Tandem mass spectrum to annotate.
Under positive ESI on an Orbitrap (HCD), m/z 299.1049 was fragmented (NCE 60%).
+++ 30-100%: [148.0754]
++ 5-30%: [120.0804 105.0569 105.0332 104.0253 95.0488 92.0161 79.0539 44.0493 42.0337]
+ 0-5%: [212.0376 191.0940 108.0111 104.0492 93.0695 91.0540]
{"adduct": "[M+H]+", "neutral_mass": "298.0987", "fragments": "148.0754 C9H10NO+, 120.0804 C8H10N+, 92.0161 C2H6NOS+", "diagnostic_ions": "105.0332 = benzoyl", "formula": "C13H18N2O4S", "rdbe": "6", "smiles": "CN(C)S(=O)(=O)c1ccc(C(=O)N2CC(CO)C2)cc1"}
